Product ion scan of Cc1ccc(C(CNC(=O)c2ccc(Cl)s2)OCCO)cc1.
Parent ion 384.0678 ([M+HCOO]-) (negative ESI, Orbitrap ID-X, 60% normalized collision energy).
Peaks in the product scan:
41.998 65
44.998 82
59.013 5
80.980 48
116.956 100
